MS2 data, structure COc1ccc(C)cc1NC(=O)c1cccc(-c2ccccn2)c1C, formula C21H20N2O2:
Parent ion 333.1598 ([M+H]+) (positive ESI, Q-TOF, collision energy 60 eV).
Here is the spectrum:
196.0768,0.08(C13H10NO+) 167.0738,1.00(C12H9N+) 166.0661,0.07(C12H8N+) 153.0583,0.04(C11H7N+) 141.0708,0.05 140.0586,0.02 115.0553,0.02
CCS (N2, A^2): 192.4
